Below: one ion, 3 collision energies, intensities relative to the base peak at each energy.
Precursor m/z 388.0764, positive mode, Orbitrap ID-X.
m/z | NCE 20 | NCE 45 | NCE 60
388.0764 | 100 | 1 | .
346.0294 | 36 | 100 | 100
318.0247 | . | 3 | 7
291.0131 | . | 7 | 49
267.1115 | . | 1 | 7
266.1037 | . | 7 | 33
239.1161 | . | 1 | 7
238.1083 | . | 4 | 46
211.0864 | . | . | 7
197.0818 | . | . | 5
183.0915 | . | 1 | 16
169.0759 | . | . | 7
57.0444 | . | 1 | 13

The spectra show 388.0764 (C17H19BrN5O+) as the strongest signal at low energy, with 346.0294 (C14H13BrN5O+) taking its place at high energy.
adduct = [M+H]+
fragments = 346.0294 C14H13BrN5O+; 266.1037 C14H12N5O+; 238.1083 C13H12N5+
formula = C17H18BrN5O
smiles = Cc1nc(-c2cn3c(n2)-c2ccc(Br)cc2OCC3)n(C(C)C)n1
